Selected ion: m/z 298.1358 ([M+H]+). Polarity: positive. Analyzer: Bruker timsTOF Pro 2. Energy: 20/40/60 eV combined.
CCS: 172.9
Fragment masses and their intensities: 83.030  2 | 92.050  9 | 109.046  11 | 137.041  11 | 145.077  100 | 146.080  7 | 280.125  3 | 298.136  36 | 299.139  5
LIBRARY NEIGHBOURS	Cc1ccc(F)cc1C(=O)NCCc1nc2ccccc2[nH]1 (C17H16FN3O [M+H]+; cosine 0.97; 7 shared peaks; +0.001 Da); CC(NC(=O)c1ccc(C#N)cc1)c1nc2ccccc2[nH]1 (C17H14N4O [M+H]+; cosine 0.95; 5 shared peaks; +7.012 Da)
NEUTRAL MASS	297.1277
CANDIDATE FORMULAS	C17H16FN3O (+2.6 ppm), C16H21ClFNO (-3.5 ppm), C11H18F3N3O3 (-5.1 ppm); 25 CHNOPSFCl formulas within 10 ppm
FORMULA	C17H16FN3O
SMILES	Cc1ccc(C(=O)NCCc2nc3ccccc3[nH]2)cc1F
